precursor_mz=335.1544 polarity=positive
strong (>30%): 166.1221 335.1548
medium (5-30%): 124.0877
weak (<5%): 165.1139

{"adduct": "[M+H]+", "formula": "C16H22N4O2S", "smiles": "Cc1ccc(C)c(S(=O)(=O)N2CCN(c3cnn(C)c3)CC2)c1", "instrument": "Bruker timsTOF Pro 2", "collision_energy": "20 eV", "ccs": "178.9"}
